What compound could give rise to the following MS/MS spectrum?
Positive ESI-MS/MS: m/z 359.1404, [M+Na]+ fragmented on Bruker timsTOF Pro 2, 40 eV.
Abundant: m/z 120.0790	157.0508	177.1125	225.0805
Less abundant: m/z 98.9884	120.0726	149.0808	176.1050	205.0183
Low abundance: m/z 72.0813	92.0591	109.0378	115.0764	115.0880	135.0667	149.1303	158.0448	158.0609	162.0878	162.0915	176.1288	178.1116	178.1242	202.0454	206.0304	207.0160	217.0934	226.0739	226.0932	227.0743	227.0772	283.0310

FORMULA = C17H24N2O3S
SMILES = CC(C(=O)N1CCCCCC1)S(=O)Cc1cccc(C(N)=O)c1
